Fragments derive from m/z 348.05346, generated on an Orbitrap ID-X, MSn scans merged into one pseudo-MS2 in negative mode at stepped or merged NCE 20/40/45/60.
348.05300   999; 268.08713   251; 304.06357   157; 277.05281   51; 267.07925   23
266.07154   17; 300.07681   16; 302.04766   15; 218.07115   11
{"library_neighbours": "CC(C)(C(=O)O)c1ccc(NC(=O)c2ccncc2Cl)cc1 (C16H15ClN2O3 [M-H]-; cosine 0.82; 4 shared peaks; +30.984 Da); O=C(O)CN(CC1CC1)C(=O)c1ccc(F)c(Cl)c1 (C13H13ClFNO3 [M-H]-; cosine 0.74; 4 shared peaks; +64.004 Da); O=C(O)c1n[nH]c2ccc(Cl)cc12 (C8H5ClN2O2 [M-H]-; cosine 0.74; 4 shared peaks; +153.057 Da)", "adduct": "[M-H]-", "neutral_mass": "349.0618", "formula": "C19H12ClN3O2", "fragments": "304.06357 C18H11ClN3-, 268.08713 C18H10N3-", "class": "Naphthyridines", "name": "Silmitasertib", "smiles": "c1cc2c(Nc3cccc(Cl)c3)nc3cc(C(=O)O)ccc3c2cn1"}
